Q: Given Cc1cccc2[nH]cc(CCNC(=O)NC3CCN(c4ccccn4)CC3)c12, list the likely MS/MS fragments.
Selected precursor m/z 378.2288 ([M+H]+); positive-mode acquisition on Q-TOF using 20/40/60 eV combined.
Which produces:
+ (below 5%): [78.035]
++ (5-30%): [133.077 143.073 158.097 161.108 178.134 378.229]
+++ (above 30% of base peak): [107.061 204.114]
